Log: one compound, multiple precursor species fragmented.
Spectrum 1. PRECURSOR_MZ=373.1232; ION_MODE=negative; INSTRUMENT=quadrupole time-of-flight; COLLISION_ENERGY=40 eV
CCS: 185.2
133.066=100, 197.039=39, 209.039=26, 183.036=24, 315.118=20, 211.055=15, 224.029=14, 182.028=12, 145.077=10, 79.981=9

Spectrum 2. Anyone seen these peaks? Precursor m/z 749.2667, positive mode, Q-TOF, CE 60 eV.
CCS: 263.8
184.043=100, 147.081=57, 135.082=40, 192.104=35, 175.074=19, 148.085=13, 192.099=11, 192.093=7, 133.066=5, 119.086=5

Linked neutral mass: 374.1305 from 373.1232 as [M-H]-; 374.1297 from 749.2667 as [2M+H]+
1. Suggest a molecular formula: C19H22N2O4S
2. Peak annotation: from the [2M+H]+ precursor, 184.043 C8H10NO2S+; 175.074 C11H11O2+; 147.081 C10H11O+; 135.082 C9H11O+; 133.066 C9H9O+
3. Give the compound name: 2-(2,3-dihydro-1H-inden-5-yloxy)-N-[1-(3-sulfamoylphenyl)ethyl]acetamide
4. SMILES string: CC(NC(=O)COc1ccc2c(c1)CCC2)c1cccc(S(N)(=O)=O)c1
